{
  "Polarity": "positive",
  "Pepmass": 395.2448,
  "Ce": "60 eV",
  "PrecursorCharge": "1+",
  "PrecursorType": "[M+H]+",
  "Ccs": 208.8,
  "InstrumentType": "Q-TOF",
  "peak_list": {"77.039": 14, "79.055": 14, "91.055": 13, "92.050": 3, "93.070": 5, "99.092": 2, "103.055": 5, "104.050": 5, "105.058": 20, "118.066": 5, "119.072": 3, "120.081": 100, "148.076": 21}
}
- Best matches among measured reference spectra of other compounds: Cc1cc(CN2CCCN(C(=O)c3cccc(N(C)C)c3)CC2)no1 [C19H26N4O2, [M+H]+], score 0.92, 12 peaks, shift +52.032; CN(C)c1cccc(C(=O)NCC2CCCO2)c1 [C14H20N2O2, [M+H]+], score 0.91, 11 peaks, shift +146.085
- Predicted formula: C23H30N4O2
- Structure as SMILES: c1c(C(=O)N2CCN(CC(=O)Nc3c(C)cccc3C)CC2)cccc1N(C)C
